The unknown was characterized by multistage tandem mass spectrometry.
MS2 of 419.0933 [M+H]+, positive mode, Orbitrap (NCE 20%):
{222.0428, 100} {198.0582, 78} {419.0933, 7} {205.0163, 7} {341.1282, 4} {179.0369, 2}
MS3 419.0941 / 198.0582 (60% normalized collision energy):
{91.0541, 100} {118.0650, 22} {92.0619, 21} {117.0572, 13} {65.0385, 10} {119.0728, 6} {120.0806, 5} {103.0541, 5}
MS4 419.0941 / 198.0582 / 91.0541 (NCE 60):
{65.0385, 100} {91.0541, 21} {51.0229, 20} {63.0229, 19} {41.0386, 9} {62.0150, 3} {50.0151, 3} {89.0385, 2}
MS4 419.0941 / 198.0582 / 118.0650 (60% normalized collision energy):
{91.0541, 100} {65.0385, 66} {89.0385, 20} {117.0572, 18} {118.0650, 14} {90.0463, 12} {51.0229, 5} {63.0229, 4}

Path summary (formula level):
C19H20ClN4O3S+, minus C10H8ClN3O gives C9H12NO2S+, minus CH4O2S gives C8H8N+
formula	C19H19ClN4O3S
smiles	CC(NC(=O)c1cn[nH]c1-c1ccc(Cl)cc1)c1cccc(NS(C)(=O)=O)c1
